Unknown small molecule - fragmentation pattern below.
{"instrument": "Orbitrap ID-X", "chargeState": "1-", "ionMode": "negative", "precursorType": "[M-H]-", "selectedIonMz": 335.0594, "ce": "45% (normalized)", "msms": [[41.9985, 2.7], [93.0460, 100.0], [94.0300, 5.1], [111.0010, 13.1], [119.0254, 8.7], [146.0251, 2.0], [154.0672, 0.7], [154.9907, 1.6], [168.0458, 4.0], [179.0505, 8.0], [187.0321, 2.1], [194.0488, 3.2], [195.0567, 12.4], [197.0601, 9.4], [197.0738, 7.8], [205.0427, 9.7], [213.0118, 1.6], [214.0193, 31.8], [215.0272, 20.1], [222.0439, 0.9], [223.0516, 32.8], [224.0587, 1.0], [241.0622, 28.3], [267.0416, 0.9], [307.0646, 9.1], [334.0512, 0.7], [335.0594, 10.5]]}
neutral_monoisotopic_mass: 336.0666. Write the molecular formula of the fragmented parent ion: C19H12ClN2O2-. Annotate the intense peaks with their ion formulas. 307.0646 C18H12ClN2O-; 223.0516 C13H7N2O2-; 215.0272 C13H8ClO-; 214.0193 C13H7ClO-; 195.0567 C12H7N2O-; 119.0254 C6H3N2O-; 111.0010 C6H4Cl-; 93.0460 C5H5N2-. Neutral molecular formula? C19H13ClN2O2. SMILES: O=C(Nc1ccncc1)c1ccccc1C(=O)c1ccc(Cl)cc1.
